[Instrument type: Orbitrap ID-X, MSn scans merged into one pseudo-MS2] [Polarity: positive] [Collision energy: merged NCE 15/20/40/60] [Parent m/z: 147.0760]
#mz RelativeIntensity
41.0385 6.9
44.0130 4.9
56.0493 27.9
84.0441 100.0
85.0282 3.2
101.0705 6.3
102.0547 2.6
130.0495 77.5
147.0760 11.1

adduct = [M+H]+
formula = C5H10N2O3
rdbe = 2
np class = Amino acids and Peptides; Small peptides
smiles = NC(=O)CCC(N)C(=O)O
name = glutamine
